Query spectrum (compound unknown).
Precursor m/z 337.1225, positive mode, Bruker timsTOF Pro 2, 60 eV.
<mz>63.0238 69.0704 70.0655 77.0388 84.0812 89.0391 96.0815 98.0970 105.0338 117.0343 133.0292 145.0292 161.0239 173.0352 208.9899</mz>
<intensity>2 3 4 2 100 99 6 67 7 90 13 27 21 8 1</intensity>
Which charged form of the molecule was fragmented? [M+H]+
Precursor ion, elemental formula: C16H21N2O4S+
Anyone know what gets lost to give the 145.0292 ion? C7H16N2O2S
Predicted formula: C16H20N2O4S
In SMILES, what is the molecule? CN(CCN1CCCC1)S(=O)(=O)c1ccc2oc(=O)ccc2c1
